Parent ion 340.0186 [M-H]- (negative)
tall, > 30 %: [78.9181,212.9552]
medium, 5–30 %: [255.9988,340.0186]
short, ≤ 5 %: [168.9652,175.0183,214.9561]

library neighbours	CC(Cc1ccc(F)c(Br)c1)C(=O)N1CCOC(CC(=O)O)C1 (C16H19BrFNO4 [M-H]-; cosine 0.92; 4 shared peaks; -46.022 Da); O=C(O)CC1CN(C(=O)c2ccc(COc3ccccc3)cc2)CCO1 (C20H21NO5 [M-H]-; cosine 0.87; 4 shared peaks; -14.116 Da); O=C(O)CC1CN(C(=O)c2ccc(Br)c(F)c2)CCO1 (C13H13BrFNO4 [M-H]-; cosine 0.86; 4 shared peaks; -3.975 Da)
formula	C14H16BrNO4
diagnostic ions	78.9181 = bromide
groups	carboxylic acid, amide, benzene ring, morpholine, aryl bromide
smiles	C(=O)(c1cccc(Br)c1C)N1CCOC(CC(=O)O)C1
instrument	Bruker timsTOF Pro 2
collision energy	stepped 20/40/60 eV
ccs	179.3
